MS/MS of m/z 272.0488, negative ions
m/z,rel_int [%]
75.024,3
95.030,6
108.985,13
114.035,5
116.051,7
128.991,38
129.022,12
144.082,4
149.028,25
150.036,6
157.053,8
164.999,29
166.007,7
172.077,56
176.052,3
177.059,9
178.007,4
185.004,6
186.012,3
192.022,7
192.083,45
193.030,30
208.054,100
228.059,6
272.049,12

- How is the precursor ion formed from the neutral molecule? [M-H]-
- Anyone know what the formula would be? C12H13ClFNO3
- Assign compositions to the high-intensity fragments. 208.054 C11H11ClNO-; 192.083 C11H11FNO-; 172.077 C11H10NO-
- SMILES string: CN(C(=O)c1ccc(Cl)c(F)c1)C(CC)C(=O)O
- MS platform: Orbitrap ID-X, MSn scans merged into one pseudo-MS2
- Energy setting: merged NCE 20/30/40/60
